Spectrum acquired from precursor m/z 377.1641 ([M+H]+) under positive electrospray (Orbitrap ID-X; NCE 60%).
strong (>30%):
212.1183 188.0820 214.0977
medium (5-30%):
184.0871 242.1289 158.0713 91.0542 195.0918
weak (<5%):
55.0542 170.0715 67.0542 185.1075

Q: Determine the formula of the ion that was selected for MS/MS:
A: C18H25N4O3S+
Q: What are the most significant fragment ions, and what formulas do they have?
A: 242.1289 C14H16N3O+, 214.0977 C12H12N3O+, 212.1183 C13H14N3+, 188.0820 C10H10N3O+, 184.0871 C11H10N3+
Q: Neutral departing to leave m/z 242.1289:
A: C4H9NO2S
Q: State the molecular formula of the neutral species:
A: C18H24N4O3S
Q: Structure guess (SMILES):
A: c1(N2CCCC(N(C)S(=O)(=O)C3CC3)C2)nc2c(cc1C#N)COCC2
